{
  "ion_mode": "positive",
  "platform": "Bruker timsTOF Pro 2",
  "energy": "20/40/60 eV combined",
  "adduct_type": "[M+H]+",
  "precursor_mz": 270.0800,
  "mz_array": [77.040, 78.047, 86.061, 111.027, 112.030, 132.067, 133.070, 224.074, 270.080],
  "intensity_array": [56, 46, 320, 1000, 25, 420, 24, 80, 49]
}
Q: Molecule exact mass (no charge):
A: 269.0722
Q: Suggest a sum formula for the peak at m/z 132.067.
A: C5H10NO3+
Q: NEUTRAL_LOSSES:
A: CH2O2 (formic acid (or H2O + CO)) to 224.074
Q: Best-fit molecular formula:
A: C12H15NO4S
Q: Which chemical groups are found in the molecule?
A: carboxylic acid, amide, morpholine, thiophene
Q: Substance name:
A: 4-[2-(5-methylthiophen-2-yl)acetyl]morpholine-3-carboxylic acid
Q: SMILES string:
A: Cc1ccc(CC(=O)N2CCOCC2C(=O)O)s1
